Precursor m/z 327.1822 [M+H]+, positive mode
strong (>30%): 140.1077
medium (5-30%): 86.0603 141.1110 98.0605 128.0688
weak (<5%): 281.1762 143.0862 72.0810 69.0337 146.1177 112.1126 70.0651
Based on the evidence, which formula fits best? C18H22N4O2. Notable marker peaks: 72.0810 = valine immonium. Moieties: amide; lactam; benzene ring; pyrazole. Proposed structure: C1CC(=O)N(C(C(=O)Nc2ccn(-c3ccccc3)n2)C(C)C)C1. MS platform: Bruker timsTOF Pro 2. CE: 40 eV. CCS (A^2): 181.5.
